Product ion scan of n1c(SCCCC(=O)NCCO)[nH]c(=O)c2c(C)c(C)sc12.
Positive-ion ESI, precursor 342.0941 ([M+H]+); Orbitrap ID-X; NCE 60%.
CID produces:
42.0337 25
44.0493 72
45.0333 47
60.0441 64
62.0598 62
68.0492 116
69.0332 67
70.0285 563
84.0805 34
86.0597 100
88.0390 120
112.0754 316
130.0860 999
